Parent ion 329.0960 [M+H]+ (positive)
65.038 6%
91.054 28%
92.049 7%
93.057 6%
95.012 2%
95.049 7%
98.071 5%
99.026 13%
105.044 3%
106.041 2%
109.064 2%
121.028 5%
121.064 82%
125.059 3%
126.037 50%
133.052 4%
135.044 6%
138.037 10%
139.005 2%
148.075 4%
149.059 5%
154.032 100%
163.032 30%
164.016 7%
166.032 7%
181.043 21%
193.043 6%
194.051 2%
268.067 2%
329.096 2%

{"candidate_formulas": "C17H16N2O3S (+1.7 ppm), C16H21ClO3S (-3.9 ppm), C13H20F3O2PS (+4.1 ppm), C12H17ClN6OS (+4.3 ppm); 38 CHNOPSFCl formulas within 5 ppm", "formula": "C17H16N2O3S", "precursor_ion": "C17H17N2O3S+", "fragments": "181.043 C8H9N2OS+, 164.016 C8H6NOS+, 163.032 C8H7N2S+, 135.044 C8H7O2+, 121.064 C8H9O+, 95.049 C6H7O+, 91.054 C7H7+, 65.038 C5H5+", "diagnostic_ions": "135.044 = methylenedioxybenzyl or methoxybenzoyl", "rdbe": "11", "groups": "ketone, methoxy, benzene ring, thiophene, pyrimidine", "smiles": "COc1cccc(C(=O)Cn2cnc3sc(C)c(C)c3c2=O)c1", "instrument": "Orbitrap ID-X", "collision_energy": "60% (normalized)"}
